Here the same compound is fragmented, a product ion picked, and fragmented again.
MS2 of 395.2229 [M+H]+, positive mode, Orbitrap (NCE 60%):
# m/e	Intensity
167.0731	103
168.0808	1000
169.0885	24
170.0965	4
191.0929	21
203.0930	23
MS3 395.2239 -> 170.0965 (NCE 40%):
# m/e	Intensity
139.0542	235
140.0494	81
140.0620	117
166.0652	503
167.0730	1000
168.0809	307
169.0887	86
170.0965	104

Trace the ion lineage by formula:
C26H27N4+ -(C14H15N3)-> C12H12N+
Predicted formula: C26H26N4. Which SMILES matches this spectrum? c1ccc(-c2ccc(CNCCNCc3ccc(-c4ccccn4)cc3)cc2)nc1.
